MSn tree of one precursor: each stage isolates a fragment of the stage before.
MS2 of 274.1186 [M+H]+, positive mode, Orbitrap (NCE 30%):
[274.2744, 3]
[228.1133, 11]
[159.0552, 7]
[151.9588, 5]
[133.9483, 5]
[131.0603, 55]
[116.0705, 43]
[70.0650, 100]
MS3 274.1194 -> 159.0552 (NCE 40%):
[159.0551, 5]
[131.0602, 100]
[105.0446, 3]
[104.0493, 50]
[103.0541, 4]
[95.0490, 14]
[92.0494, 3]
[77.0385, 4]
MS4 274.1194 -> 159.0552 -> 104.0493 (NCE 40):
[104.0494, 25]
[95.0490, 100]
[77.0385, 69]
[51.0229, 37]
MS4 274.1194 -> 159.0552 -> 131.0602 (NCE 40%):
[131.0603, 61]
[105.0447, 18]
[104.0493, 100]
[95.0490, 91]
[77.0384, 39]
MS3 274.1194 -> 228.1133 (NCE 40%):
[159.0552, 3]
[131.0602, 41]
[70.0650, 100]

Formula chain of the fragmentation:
C14H16N3O3+ -(C5H9NO2)-> C9H7N2O+ -(C2HNO)-> C7H6N+
C14H16N3O3+ -(C5H9NO2)-> C9H7N2O+ -(CO)-> C8H7N2+
C14H16N3O3+ -(CH2O2)-> C13H14N3O+
Q: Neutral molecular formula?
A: C14H15N3O3
Q: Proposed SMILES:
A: O=C(O)C1CCCN1C(=O)Cc1[nH]nc2ccccc12
